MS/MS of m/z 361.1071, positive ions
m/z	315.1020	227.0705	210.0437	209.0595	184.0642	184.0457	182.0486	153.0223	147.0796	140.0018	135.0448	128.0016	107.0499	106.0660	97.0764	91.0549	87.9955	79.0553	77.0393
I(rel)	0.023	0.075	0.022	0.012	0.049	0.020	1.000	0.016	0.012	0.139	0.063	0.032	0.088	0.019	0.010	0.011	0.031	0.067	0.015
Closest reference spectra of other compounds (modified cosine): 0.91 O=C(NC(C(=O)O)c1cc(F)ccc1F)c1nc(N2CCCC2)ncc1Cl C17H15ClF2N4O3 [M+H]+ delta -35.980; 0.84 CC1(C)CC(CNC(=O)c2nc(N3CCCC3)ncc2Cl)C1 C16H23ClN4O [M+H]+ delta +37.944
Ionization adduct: [M+H]+
State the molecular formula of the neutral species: C17H17ClN4O3
Major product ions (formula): 182.0486 C8H9ClN3+; 140.0018 C5H3ClN3+; 107.0499 C7H7O+
Neutral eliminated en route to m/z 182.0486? C9H9NO3
2D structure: O=C(NC(C(=O)O)c1ccccc1)c1nc(N2CCCC2)ncc1Cl
Instrument: Bruker timsTOF Pro 2
Energy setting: 40 eV
Collision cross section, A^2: 187.2
